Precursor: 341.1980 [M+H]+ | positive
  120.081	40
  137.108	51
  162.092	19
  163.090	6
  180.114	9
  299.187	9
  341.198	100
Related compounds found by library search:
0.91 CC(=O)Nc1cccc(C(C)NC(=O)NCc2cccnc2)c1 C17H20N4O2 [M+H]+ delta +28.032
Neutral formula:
C19H24N4O2
Q: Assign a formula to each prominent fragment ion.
299.187 C17H23N4O+, 180.114 C9H14N3O+, 162.092 C10H12NO+, 137.108 C8H13N2+, 120.081 C8H10N+
Propose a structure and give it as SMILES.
CCC(NC(=O)NC(C)c1cccc(NC(C)=O)c1)c1ccncc1
Instrument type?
Bruker timsTOF Pro 2
CE:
20 eV
Collision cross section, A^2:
175.2
